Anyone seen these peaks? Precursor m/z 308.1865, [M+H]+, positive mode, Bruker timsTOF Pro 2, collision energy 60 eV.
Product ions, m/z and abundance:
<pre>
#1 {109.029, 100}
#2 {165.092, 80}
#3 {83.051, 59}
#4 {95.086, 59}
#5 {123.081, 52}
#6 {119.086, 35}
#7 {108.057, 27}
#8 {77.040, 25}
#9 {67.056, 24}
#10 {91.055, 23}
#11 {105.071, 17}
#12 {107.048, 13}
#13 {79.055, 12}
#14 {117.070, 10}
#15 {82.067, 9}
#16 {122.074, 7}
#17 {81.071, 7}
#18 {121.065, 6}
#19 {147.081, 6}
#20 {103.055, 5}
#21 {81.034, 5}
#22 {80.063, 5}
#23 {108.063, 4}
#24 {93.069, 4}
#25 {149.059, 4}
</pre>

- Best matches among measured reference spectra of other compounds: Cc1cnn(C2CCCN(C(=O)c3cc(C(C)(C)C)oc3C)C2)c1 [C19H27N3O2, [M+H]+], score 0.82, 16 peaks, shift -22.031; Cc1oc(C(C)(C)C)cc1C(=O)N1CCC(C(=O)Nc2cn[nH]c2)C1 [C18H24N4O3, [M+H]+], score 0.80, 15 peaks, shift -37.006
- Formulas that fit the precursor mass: C10H22F5N5 (-1.0 ppm), C17H25NO4 (+2.8 ppm), C15H30FNS2 (-3.7 ppm), C15H22FN5O (-5.3 ppm), C10H22FN7O3 (+7.8 ppm); 15 CHNOPSFCl formulas within 10 ppm
- Molecular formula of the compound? C17H25NO4
- Top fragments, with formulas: 165.092 C10H13O2+; 123.081 C8H11O+; 109.029 C6H5O2+; 95.086 C7H11+; 83.051 C5H7O+
- Which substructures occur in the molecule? amide, morpholine, furan
- What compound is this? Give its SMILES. Cc1oc(C(C)(C)C)cc1C(=O)N1CCOC2(CCOC2)C1
- Name: 9-(5-tert-butyl-2-methylfuran-3-carbonyl)-2,6-dioxa-9-azaspiro[4.5]decane
